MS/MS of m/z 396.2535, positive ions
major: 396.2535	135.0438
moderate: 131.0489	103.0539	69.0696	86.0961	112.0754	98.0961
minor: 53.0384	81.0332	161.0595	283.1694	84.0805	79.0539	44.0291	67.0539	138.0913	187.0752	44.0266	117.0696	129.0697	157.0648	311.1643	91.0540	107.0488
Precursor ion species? [M+H]+
What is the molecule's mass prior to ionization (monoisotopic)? 395.2460
Formula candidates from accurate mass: C16H35FN5O3P (+0.2 ppm), C25H33NO3 (+0.5 ppm), C18H33N7OS (-1.3 ppm); 17 CHNOPSFCl formulas within 5 ppm
Proposed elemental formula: C25H33NO3
Structural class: Organoheterocyclic compounds > Benzodioxoles
NPClassifier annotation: Alkaloids; Lysine alkaloids; Piperidine alkaloids
SMILES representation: O=C(C=CC=CCCCCCCC=Cc1ccc2c(c1)OCO2)N1CCCCC1
Library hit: Piperchabamide c
Which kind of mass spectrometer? Orbitrap ID-X
Collision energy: merged NCE 20/45/60
